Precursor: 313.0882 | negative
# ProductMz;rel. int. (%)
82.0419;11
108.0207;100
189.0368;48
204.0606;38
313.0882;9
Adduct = [M-H]-
Candidate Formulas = C11H23O6PS (+0.6 ppm), C14H14N6OS (+1.6 ppm), C12H24FO2PS2 (+4.9 ppm), C10H16F2N2O7 (+9.3 ppm); 61 CHNOPSFCl formulas within 10 ppm
Formula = C14H14N6OS
Fragments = 204.0606 C10H10N3S-, 108.0207 C4H2N3O-, 82.0419 C3H4N3-
Smiles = CSc1cnn(-c2ccccc2)c1NC(=O)Nc1cc[nH]n1
Instrument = Bruker timsTOF Pro 2
Collision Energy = 20 eV
Ccs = 172.0
